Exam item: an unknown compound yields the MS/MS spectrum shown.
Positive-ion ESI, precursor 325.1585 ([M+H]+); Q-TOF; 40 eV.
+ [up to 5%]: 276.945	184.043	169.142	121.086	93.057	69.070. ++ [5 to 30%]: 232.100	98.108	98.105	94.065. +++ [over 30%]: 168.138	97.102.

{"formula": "C16H24N2O3S", "smiles": "C1CCC(C)CC1C(=O)NCCS(=O)(=O)Nc1ccccc1"}
